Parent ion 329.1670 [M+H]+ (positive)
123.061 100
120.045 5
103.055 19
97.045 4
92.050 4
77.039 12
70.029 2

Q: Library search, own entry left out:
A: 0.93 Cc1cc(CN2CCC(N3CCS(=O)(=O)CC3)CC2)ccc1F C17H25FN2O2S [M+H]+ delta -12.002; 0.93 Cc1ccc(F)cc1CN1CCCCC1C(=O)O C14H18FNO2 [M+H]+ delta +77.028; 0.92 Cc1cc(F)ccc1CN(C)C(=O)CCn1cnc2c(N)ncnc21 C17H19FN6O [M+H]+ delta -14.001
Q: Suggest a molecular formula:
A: C19H21FN2O2
Q: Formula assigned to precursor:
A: C19H22FN2O2+
Q: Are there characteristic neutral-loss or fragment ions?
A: 77.039 = phenyl
Q: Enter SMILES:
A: Cc1ccc(F)cc1CNc1ccc(C(=O)N2CCOCC2)cc1
Q: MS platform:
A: Bruker timsTOF Pro 2
Q: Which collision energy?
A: 60 eV
Q: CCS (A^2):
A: 184.9
